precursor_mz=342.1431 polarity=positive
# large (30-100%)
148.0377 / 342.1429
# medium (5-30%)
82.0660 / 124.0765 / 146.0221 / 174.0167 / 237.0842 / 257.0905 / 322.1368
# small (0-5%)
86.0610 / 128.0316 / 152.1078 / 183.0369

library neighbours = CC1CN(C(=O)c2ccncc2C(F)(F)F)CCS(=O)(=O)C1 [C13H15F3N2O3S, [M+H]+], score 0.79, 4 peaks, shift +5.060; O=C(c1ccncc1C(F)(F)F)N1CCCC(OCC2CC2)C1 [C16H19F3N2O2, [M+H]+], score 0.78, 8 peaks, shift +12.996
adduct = [M+H]+
neutral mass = 341.1351
formula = C16H18F3N3O2
fragments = 322.1368 C16H18F2N3O2+, 257.0905 C12H12F3N2O+, 174.0167 C7H3F3NO+, 148.0377 C6H5F3N+, 146.0221 C6H3F3N+
smiles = O=C(c1ccncc1C(F)(F)F)N1CCC(N2CCCC2=O)CC1
name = 1-{1-[3-(trifluoromethyl)pyridine-4-carbonyl]piperidin-4-yl}pyrrolidin-2-one
instrument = Bruker timsTOF Pro 2
collision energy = stepped 20/40/60 eV
ccs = 176.4
